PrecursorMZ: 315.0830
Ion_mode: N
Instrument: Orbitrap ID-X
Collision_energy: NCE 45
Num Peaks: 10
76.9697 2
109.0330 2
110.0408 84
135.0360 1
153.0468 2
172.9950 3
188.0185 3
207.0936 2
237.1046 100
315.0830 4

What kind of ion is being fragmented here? [M-H]-
What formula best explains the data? C13H17FN2O4S
Enter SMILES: O=S(C)(=O)Nc1ccc(F)cc1C(=O)NC1CCOCC1
